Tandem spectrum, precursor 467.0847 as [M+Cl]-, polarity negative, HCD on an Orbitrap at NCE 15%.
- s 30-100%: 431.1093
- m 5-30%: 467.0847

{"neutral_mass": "432.1165", "formula": "C21H19ClF2N4O2", "fragments": "431.1093 C21H18ClF2N4O2-", "rdbe": "13", "smiles": "c1(F)cccc(C2=NC3(CCN(CC(=O)Nc4ccc(F)c(Cl)c4)CC3)NC2=O)c1"}
